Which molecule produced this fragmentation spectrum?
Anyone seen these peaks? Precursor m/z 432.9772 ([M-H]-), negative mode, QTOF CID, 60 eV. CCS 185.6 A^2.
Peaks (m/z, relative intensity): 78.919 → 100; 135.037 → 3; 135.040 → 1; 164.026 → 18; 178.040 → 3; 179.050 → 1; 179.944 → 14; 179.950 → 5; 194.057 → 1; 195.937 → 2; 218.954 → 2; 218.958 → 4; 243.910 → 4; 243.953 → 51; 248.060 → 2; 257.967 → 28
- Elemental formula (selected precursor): C17H11BrFN4O2S-
- Neutral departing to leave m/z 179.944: C10H8FN3O2S
- Molecular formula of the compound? C17H12BrFN4O2S
- Structure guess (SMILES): Cc1cc(NS(=O)(=O)c2cc(Br)cc(C#N)c2)n(-c2ccc(F)cc2)n1
